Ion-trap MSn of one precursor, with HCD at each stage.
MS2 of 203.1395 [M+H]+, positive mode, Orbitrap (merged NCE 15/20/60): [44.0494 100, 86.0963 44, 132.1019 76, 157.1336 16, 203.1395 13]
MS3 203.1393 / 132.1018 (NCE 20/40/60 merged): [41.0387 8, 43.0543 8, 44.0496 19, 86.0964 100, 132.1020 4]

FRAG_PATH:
C9H19N2O3+, minus C3H5NO gives C6H14NO2+
{"formula": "C9H18N2O3", "np_class": "Amino acids and Peptides / Small peptides", "smiles": "CC(C)CC(NC(=O)C(C)N)C(=O)O", "name": "l-alanyl-l-leucine", "reported_from": "Streptomyces chrestomyceticus, Panax ginseng"}
